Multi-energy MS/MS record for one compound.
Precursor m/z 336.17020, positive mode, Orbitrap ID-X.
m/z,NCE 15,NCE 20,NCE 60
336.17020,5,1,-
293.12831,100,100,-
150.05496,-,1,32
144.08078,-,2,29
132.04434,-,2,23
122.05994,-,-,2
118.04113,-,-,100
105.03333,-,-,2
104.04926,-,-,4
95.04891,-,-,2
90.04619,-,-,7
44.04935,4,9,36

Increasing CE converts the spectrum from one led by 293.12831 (C18H17N2O2+) to one led by 118.04113 (C8H6O+).
How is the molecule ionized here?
[M+H]+
Top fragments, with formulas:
293.12831 C18H17N2O2+; 150.05496 C8H8NO2+; 144.08078 C10H10N+; 132.04434 C8H6NO+; 118.04113 C8H6O+; 44.04935 C2H6N+
Give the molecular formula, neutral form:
C20H21N3O2
Assign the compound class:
N-alkylindoles
Canonical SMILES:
CN1CCc2c(c3ccccc3n2Cc2ccc(C(=O)NO)cc2)C1
What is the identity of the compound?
Tubastatin A
